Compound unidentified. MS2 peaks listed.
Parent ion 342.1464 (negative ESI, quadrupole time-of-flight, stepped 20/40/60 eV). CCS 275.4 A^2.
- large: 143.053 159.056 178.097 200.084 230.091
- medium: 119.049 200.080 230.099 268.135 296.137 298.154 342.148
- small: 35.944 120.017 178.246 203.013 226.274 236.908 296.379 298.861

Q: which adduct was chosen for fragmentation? [M-H]-. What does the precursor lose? CO2 (carbon dioxide) to 298.154, CH2O2 (formic acid (or H2O + CO)) to 296.137. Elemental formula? C18H21N3O4. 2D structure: COc1ccc(CNC(=O)c2ccn(C3CCCC3)n2)cc1C(=O)O. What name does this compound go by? 5-{[(1-cyclopentyl-1H-pyrazol-3-yl)formamido]methyl}-2-methoxybenzoic acid.
